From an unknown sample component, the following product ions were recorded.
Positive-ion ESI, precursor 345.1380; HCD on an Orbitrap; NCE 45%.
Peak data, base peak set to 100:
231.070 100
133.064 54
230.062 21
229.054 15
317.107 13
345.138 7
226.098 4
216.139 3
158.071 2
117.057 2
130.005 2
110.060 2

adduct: [M+H]+
neutral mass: 344.1307
precursor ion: C17H21N4O2S+
fragments: 317.107 C15H17N4O2S+, 231.070 C11H11N4S+, 229.054 C11H9N4S+
neutral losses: C2H4 (ethylene) to 317.107
formula: C17H20N4O2S
rdbe: 10
groups: ester; thioether; benzene ring; indole
smiles: [nH]1cc(-c2nnc(SC(CC)C(=O)OCC)n2C)c2ccccc12
